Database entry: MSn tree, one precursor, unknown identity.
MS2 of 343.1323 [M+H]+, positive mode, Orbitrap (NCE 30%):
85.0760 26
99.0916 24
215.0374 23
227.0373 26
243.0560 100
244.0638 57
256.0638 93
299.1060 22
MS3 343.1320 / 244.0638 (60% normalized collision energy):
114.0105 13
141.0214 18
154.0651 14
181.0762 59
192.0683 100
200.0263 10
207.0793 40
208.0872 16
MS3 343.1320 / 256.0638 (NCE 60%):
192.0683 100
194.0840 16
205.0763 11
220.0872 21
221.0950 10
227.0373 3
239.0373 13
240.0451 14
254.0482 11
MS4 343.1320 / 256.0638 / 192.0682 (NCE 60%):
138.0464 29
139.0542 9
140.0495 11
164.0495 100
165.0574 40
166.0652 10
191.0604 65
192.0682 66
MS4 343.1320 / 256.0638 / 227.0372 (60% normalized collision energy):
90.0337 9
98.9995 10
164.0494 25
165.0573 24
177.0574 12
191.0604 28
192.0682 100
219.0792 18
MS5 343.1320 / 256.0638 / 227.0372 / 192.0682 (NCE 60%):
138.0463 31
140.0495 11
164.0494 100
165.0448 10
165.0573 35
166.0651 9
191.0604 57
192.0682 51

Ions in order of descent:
C18H20ClN4O+, minus C5H9NO gives C13H11ClN3+
C18H20ClN4O+, minus C4H9NO gives C14H11ClN3+, minus CH3ClN gives C13H8N2+
C18H20ClN4O+, minus C4H9NO gives C14H11ClN3+, minus CH3N gives C13H8ClN2+, minus Cl gives C13H8N2+
Molecular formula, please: C18H19ClN4O
Annotated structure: C[N+]1([O-])CCN(C2=Nc3cc(Cl)ccc3Nc3ccccc32)CC1
Annotated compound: Clozapine N-oxide
